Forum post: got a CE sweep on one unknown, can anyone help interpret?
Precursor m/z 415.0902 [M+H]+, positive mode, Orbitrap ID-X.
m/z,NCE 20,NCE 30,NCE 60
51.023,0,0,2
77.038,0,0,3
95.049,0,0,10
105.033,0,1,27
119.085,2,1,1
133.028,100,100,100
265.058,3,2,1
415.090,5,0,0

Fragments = 133.028 C8H5O2+, 105.033 C7H5O+
Formula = C21H13F3N2O4
Smiles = O=C1OC(OC(=O)c2cccnc2Nc2cccc(C(F)(F)F)c2)c2ccccc21
Name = Talniflumate
